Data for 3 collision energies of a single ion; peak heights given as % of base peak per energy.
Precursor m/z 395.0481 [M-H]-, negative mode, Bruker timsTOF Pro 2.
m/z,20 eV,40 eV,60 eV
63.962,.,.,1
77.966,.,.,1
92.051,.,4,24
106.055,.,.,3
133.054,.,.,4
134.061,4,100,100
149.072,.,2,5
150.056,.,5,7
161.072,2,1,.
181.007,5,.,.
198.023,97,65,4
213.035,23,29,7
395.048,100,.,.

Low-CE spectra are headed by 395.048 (C17H16ClN2O5S-); high-CE spectra are headed by 134.061 (C8H8NO-).
FRAGMENTS: 198.023 C8H8NO3S-; 134.061 C8H8NO-; 92.051 C6H6N-
FORMULA: C17H17ClN2O5S
SMILES: CC(=O)Nc1ccc(S(=O)(=O)NC(Cc2ccc(Cl)cc2)C(=O)O)cc1
NAME: 3-(4-chlorophenyl)-2-(4-acetamidobenzenesulfonamido)propanoic acid
